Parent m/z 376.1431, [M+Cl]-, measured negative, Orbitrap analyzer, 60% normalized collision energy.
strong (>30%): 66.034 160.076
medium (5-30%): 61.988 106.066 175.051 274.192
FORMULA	C19H23N3O3
FRAGMENTS	175.051 C9H7N2O2-; 106.066 C7H8N-; 66.034 C4H4N-
GROUPS	amide; benzene ring
SMILES	CNC(=O)c1cccc(NC(=O)CC2(n3cccc3)CCOCC2)c1
